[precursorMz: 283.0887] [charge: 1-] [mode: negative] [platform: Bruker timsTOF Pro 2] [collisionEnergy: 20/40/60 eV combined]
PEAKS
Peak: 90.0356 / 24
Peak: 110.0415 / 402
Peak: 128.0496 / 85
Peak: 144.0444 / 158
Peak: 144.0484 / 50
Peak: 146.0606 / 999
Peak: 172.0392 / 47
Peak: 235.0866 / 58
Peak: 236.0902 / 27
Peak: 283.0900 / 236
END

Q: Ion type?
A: [M-H]-
Q: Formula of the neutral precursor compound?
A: C16H13FN2O2
Q: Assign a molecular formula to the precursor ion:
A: C16H12FN2O2-
Q: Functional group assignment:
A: amide; lactam; benzene ring; aryl fluoride
Q: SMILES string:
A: O=C(Nc1ccccc1F)C1CC(=O)Nc2ccccc21
